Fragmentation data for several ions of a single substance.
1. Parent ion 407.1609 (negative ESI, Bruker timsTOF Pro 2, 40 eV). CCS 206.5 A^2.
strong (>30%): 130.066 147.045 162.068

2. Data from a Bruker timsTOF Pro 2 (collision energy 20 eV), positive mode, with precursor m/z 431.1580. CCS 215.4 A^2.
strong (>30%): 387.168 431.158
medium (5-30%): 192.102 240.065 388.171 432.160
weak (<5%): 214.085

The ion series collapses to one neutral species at 408.1682 from 407.1609 as [M-H]-, 408.1688 from 431.1580 as [M+Na]+.
FORMULA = C23H24N2O5
FRAGMENTS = from the [M-H]- precursor, 162.068 C10H10O2-, 147.045 C9H7O2-, 130.066 C9H8N-
SMILES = COc1cc2c(cc1OC)C(CC(=O)O)N(C(=O)c1cc3ccccc3n1C)CC2
NAME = 2-[6,7-dimethoxy-2-(1-methyl-1H-indole-2-carbonyl)-1,2,3,4-tetrahydroisoquinolin-1-yl]acetic acid
